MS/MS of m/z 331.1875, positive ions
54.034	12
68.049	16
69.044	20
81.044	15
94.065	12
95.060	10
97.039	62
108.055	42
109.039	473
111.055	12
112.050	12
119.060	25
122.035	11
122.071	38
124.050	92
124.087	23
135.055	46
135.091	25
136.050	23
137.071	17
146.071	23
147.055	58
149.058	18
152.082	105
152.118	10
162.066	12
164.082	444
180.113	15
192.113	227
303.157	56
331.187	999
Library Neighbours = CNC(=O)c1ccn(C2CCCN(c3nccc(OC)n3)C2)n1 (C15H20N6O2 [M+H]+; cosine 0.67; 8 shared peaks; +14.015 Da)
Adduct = [M+H]+
Formula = C16H22N6O2
Fragments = 303.157 C14H19N6O2+; 192.113 C10H14N3O+; 164.082 C8H10N3O+; 152.082 C7H10N3O+; 147.055 C8H7N2O+; 124.050 C5H6N3O+; 109.039 C5H5N2O+; 97.039 C4H5N2O+
Rdbe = 9
Groups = amide, pyrrolidine, pyrazole
Name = N~5~-[1-(3-ETHOXY-2-PYRAZINYL)TETRAHYDRO-1H-PYRROL-3-YL]-N~5~,1-DIMETHYL-1H-PYRAZOLE-5-CARBOXAMIDE
Smiles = CCOc1nccnc1N1CCC(N(C)C(=O)c2ccnn2C)C1
Instrument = Orbitrap ID-X
Collision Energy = stepped or merged NCE 20/45/60
